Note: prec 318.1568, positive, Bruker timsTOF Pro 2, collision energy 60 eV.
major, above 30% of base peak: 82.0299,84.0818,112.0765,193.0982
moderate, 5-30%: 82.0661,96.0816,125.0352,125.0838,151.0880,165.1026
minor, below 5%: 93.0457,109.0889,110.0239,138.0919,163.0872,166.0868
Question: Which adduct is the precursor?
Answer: [M+H]+
Question: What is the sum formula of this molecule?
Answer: C15H19N5O3
Question: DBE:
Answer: 9
Question: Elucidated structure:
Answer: c1(C)cnn(CC2CCCN2C(=O)Cn2ccc(=O)[nH]c2=O)c1
